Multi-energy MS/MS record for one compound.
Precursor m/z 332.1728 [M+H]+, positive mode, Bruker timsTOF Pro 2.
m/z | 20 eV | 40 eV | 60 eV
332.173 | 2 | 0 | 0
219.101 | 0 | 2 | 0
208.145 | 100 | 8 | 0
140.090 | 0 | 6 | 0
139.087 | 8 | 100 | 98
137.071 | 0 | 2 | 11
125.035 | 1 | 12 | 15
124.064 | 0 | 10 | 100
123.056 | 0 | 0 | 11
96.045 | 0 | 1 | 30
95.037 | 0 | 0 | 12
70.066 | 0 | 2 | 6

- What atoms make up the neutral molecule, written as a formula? C16H21N5O3
- Compound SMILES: c1(N(C)C)ncccc1OC1CCN(C(=O)Nc2cc(C)on2)C1
